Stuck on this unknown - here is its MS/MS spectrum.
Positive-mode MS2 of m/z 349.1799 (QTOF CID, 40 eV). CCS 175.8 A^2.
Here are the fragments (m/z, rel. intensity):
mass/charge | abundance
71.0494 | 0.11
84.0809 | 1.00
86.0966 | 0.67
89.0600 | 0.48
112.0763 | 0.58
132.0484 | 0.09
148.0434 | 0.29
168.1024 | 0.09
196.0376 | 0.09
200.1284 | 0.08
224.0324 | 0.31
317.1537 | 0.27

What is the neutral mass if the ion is [M+H]+? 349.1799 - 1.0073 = 348.1726 Da.
Within 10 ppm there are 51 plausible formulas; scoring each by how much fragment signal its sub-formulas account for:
C14H26FN4O3P -0.1 ppm, 88%
C13H22F2N6O3 +1.4 ppm, 88%
C15H28N2O5S +2.1 ppm, 90%
C16H21FN6O2 +4.7 ppm, 88%
Tied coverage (C15H28N2O5S / C13H22F2N6O3). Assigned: C15H28N2O5S | +2.1 ppm | RDBE 3
How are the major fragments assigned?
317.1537 C14H25N2O4S+, loss of methanol (CH4O)
168.1024 C9H14NO2+, loss of C6H15NO3S
148.0434 C5H10NO2S+, loss of C10H19NO3
132.0484 C5H10NOS+, loss of C10H19NO4
112.0763 C6H10NO+, loss of C9H19NO4S
89.0600 C4H9O2+, loss of C11H20N2O3S
86.0966 C5H12N+, loss of C10H17NO5S
84.0809 C5H10N+, loss of C10H19NO5S; tetrahydropyridinium (piperidine type)
71.0494 C4H7O+, loss of C11H22N2O4S
Fragment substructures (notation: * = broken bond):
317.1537 *CC(C)(O)C(=O)N1CCC(S(=O)(=O)N2CCCCC2)CC1
168.1024 *CC(C)(O)C(=O)N1CCC(*)CC1
148.0434 *S(=O)(=O)N1CCCCC1
112.0763 *C(=O)N1CCC(*)CC1
Taken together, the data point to COCC(C)(O)C(=O)N1CCC(S(=O)(=O)N2CCCCC2)CC1 (C15H28N2O5S).
